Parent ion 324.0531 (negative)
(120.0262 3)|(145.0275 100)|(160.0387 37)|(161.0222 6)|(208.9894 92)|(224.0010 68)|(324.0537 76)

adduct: [M-H]-
formula: C12H14F3NO4S
fragments: 224.0010 C7H5F3NO2S-, 208.9894 C7H4F3O2S-, 145.0275 C7H4F3-
smiles: S(=O)(=O)(NC(C(=O)O)C(C)C)c1cccc(C(F)(F)F)c1
name: 3-methyl-2-[3-(trifluoromethyl)benzenesulfonamido]butanoic acid
instrument: Bruker timsTOF Pro 2
collision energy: 20/40/60 eV combined
ccs: 164.5
